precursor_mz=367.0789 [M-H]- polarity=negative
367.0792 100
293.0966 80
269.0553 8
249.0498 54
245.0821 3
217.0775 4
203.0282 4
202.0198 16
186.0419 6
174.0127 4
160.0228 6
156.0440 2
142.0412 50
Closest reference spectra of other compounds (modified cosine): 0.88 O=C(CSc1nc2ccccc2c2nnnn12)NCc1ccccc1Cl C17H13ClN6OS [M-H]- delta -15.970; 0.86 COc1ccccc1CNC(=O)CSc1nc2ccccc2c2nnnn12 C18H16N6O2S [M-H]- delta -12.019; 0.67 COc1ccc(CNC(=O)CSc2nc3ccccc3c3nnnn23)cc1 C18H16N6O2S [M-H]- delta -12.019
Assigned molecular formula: C17H13FN6OS
Determine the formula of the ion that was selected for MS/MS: C17H12FN6OS-
Key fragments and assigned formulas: 202.0198 C8H4N5S-, 160.0228 C9H6NS-
Give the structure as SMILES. O=C(CSc1nc2ccccc2c2nnnn12)NCc1ccccc1F
MS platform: Bruker timsTOF Pro 2
Energy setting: 20 eV
Collision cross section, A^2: 181.0
